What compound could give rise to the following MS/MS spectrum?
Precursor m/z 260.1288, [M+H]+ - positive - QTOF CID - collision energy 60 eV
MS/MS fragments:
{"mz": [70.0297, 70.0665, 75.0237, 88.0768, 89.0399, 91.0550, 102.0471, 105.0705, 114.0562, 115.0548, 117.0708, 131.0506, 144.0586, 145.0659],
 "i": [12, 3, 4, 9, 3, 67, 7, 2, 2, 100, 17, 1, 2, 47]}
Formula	C15H17NO3
Smiles	Cc1ccc2c(CC(=O)N3CCOCC3)coc2c1
